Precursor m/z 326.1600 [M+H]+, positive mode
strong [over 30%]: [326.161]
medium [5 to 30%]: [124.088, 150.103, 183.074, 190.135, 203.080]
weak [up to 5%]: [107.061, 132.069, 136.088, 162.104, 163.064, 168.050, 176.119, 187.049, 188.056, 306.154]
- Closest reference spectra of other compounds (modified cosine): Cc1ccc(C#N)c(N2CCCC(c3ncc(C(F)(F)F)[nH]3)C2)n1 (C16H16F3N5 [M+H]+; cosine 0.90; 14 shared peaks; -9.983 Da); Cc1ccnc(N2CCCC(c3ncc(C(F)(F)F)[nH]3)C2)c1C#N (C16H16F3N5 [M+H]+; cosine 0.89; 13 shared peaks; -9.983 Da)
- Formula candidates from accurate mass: C17H27NOS2 (-2.1 ppm), C15H18F3N5 (+4.0 ppm), C14H22F3NO4 (+8.1 ppm); 29 CHNOPSFCl formulas within 10 ppm
- Molecular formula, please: C15H18F3N5
- Which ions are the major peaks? 203.080 C9H10F3N2+; 190.135 C11H16N3+; 183.074 C9H9F2N2+
- 2D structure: Cc1cnc(N2CCCC(c3ncc(C(F)(F)F)[nH]3)C2)nc1C
- Which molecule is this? 4,5-dimethyl-2-{3-[5-(trifluoromethyl)-1H-imidazol-2-yl]piperidin-1-yl}pyrimidine
- Which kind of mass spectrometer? Bruker timsTOF Pro 2
- Which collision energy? stepped 20/40/60 eV
